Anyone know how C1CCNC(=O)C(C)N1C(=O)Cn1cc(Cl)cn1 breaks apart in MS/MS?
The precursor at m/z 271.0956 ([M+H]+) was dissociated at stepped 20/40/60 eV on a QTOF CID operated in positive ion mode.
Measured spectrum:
m_z = [79.030, 84.081, 87.996, 102.056, 115.006, 130.087, 143.001, 157.098, 172.028, 200.059, 243.101, 271.096]
height = [3, 13, 6, 2, 68, 5, 4, 7, 10, 50, 47, 100]
Collision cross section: 155.6
